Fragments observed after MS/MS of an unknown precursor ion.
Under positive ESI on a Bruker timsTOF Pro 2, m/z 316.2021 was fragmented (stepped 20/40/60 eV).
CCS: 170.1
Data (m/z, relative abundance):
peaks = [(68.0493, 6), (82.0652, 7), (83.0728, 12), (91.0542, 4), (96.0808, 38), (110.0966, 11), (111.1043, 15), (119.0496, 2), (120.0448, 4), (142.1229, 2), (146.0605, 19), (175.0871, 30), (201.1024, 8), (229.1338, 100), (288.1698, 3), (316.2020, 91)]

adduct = [M+H]+
neutral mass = 315.1947
precursor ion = C18H26N3O2+
fragments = 229.1338 C14H17N2O+, 175.0871 C10H11N2O+, 146.0605 C9H8NO+, 111.1043 C7H13N+, 96.0808 C6H10N+
neutral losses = C4H9NO (morpholine) to 229.1338
formula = C18H25N3O2
rdbe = 8
groups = tertiary amine; nitrile; benzene ring; morpholine; pyrrolidine
smiles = CC1C(N2CCOCC2)CCN1CCOc1ccccc1C#N
